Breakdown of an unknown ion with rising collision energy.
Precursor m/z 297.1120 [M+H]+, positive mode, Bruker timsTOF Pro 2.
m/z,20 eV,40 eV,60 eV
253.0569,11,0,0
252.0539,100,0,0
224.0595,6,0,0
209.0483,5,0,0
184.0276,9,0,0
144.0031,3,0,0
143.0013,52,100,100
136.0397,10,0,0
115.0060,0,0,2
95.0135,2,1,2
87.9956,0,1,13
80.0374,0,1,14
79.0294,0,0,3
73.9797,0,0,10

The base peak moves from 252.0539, C11H11ClN3O2+, at the lowest energy to 143.0013, C5H4ClN2O+, at the highest.
fragments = 252.0539 C11H11ClN3O2+, 143.0013 C5H4ClN2O+, 136.0397 C7H6NO2+, 80.0374 C4H4N2+
formula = C13H17ClN4O2
smiles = CN(C)C(CNC(=O)c1c(Cl)cnn1C)c1ccco1
